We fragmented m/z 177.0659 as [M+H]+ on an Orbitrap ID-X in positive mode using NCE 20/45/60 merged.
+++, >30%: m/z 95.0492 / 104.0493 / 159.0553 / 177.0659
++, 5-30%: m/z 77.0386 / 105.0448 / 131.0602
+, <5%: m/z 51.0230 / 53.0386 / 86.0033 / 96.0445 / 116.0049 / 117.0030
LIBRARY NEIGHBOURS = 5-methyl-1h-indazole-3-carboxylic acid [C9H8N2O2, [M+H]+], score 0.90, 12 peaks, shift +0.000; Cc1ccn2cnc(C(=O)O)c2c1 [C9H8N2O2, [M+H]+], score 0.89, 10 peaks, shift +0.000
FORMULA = C9H8N2O2
FRAGMENTS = 159.0553 C9H7N2O+; 131.0602 C8H7N2+; 77.0386 C6H5+
DIAGNOSTIC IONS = 77.0386 = phenyl
SMILES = Cc1cc(C(=O)O)c2[nH]ncc2c1
